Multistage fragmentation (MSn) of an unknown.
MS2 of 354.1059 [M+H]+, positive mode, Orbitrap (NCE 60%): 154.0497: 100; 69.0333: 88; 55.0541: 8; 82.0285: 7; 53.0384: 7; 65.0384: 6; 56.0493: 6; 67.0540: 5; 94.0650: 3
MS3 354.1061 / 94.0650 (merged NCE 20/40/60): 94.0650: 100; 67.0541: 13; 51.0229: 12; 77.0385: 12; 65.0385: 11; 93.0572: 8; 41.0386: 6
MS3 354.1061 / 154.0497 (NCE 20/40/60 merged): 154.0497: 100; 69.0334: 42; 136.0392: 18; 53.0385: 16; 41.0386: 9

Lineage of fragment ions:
C16H15F3N3O3+, minus C10H7F3N2O3 gives C6H8N+
formula: C16H14F3N3O3
smiles: O=C(c1cc(C2CC2)on1)N1CC(Oc2ccnc(C(F)(F)F)c2)C1
